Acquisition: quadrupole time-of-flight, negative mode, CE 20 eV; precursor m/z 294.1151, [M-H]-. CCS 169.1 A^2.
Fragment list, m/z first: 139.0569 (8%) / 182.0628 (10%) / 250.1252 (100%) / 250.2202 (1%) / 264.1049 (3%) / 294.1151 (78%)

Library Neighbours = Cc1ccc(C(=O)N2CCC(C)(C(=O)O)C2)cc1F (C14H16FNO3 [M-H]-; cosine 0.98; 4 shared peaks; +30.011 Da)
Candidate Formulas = C15H18FNO4 (+1.3 ppm), C18H17NO3 (+5.2 ppm), C15H19ClFN3 (-9.4 ppm); 27 CHNOPSFCl formulas within 10 ppm
Formula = C15H18FNO4
Fragments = 250.1252 C14H17FNO2-, 182.0628 C9H9FNO2-, 139.0569 C8H8FO-
Smiles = COCc1cc(C(=O)N2CCC(C)(C(=O)O)C2)ccc1F
Name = 1-[4-fluoro-3-(methoxymethyl)benzoyl]-3-methylpyrrolidine-3-carboxylic acid
